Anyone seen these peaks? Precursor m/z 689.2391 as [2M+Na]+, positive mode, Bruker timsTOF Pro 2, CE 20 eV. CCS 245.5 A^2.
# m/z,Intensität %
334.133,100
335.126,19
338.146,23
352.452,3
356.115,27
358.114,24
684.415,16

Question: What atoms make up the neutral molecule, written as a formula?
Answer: C17H20ClN3O2
